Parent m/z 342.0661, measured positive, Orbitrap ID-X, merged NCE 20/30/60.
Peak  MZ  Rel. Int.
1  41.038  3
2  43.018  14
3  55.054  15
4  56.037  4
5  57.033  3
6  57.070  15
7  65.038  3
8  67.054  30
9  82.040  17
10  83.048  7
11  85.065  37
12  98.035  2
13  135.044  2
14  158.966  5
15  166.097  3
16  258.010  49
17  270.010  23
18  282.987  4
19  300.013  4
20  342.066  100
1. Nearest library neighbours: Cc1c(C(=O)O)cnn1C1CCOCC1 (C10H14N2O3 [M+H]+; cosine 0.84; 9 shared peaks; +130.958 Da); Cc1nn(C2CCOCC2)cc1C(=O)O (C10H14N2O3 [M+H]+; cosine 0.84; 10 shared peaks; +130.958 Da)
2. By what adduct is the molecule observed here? [M+H]+
3. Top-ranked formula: C14H16ClN3O3S
4. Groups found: sulfonamide, benzene ring, pyrazole, aryl chloride
5. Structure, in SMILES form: O=S(=O)(Nc1cnn(C2CCOCC2)c1)c1cccc(Cl)c1
